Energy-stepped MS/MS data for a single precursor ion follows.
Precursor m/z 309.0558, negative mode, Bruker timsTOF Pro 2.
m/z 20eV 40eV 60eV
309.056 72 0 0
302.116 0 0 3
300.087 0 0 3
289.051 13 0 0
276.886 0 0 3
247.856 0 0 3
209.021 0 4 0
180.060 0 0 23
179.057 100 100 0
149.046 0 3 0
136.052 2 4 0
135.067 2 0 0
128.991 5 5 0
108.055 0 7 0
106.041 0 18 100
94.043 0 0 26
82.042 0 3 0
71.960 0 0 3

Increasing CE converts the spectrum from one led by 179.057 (C7H7N4O2-) to one led by 106.041 (C5H4N3-).
1. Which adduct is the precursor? [M-H]-
2. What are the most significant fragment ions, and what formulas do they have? 289.051 C13H10ClN4O2-, 180.060 C10H11ClN-, 179.057 C7H7N4O2-, 106.041 C5H4N3-
3. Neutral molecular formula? C13H12ClFN4O2
4. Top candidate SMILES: O=C(NC1CCOC1c1ncn[nH]1)c1cccc(Cl)c1F
5. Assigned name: 3-chloro-2-fluoro-N-[(2R,3S)-2-(1H-1,2,4-triazol-5-yl)oxolan-3-yl]benzamide
